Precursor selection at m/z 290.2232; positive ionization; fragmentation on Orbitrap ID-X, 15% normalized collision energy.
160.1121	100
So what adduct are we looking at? [M+H]+
Identify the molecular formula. C17H27N3O
Assign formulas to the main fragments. 160.1121 C11H14N+
Which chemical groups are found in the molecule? amide, secondary amine, aniline nitrogen, benzene ring
Give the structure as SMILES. C(C)(C)NC(=O)CCNC1CCCN(C)c2ccccc21
